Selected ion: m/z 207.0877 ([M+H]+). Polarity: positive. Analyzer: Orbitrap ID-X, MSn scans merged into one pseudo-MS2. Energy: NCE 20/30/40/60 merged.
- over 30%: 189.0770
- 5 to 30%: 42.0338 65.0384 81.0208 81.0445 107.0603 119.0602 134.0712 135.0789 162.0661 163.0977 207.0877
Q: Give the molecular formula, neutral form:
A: C9H10N4O2
Q: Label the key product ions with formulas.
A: 189.0770 C9H9N4O+, 163.0977 C8H11N4+, 107.0603 C6H7N2+, 81.0445 C4H5N2+
Q: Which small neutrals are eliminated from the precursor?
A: H2O (water) to 189.0770; CO2 (carbon dioxide) to 163.0977
Q: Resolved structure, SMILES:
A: Cc1nn(C)c(-n2cccn2)c1C(=O)O
